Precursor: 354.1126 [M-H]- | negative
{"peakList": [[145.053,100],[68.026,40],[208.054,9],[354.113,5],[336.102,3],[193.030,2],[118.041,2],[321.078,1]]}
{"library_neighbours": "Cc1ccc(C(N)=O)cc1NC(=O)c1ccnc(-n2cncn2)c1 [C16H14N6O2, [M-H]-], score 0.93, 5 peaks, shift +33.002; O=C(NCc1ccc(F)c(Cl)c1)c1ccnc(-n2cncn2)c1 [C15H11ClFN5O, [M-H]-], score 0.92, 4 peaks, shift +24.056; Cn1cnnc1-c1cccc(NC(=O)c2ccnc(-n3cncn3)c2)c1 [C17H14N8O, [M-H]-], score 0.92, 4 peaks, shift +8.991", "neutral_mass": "355.1200", "candidate_formulas": "C18H18ClN5O (-0.3 ppm), C21H19F2NS (-2.1 ppm), C13H24ClFN3O3P (-8.2 ppm); 81 CHNOPSFCl formulas within 10 ppm", "formula": "C18H18ClN5O", "rdbe": "12", "smiles": "CCc1ccc(Cl)c(CC)c1NC(=O)c1ccnc(-n2cncn2)c1", "instrument": "Bruker timsTOF Pro 2", "collision_energy": "40 eV", "ccs": "186.2"}
